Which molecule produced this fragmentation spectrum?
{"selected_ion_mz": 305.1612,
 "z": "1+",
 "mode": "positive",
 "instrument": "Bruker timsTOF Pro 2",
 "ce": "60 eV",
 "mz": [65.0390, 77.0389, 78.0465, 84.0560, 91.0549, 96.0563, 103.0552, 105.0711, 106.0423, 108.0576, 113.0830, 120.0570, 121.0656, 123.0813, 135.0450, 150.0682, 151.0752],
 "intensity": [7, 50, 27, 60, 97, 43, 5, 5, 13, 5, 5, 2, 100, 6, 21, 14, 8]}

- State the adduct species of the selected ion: [M+H]+
- Provide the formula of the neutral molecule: C15H20N4O3
- SMILES: C(Cc1cc(OC)ccc1OC)C(=O)NCc1ncnn1C
